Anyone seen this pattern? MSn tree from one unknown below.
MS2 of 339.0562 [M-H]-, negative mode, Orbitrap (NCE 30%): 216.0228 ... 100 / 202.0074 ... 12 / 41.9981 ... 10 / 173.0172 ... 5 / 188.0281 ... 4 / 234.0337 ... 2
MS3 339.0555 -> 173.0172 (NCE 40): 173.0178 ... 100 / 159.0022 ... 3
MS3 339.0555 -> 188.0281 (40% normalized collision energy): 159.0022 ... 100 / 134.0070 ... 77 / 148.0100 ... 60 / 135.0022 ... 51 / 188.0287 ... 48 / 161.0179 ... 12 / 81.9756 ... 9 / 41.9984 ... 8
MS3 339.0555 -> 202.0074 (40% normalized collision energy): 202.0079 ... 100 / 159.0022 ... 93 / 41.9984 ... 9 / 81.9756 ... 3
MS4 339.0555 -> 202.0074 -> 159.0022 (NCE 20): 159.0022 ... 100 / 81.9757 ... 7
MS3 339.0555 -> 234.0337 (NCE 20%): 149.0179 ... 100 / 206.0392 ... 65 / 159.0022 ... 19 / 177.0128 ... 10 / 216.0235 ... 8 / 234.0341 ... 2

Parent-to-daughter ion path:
C16H11N4O3S- -(C7H5NO3)-> C9H6N3S-
C16H11N4O3S- -(C7H7NO2)-> C9H4N3OS- -(CHNO)-> C8H3N2S-
1. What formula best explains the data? C16H12N4O3S
2. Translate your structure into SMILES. O=C(Cn1cnc2c(sc3ncccc32)c1=O)NCc1ccco1
